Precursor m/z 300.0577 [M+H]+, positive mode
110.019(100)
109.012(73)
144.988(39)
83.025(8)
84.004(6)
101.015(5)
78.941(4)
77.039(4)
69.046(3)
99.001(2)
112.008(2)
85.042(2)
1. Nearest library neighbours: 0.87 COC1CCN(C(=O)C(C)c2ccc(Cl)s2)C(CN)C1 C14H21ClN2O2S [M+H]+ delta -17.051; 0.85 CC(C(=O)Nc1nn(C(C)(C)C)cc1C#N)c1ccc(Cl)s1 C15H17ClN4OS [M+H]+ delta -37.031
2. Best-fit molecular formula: C12H14ClN3O2S
3. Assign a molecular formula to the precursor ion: C12H15ClN3O2S+
4. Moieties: amide, thiophene, aryl chloride
5. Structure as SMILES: Cc1noc(CCC(=O)NCCc2ccc(Cl)s2)n1
6. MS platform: Bruker timsTOF Pro 2
7. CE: 60 eV
8. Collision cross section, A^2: 163.3
